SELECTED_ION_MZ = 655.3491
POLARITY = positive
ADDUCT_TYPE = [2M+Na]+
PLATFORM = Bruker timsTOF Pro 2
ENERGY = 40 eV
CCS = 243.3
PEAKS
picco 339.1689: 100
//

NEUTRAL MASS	316.1787
FORMULA	C18H24N2O3
PRECURSOR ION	C36H48N4NaO6+
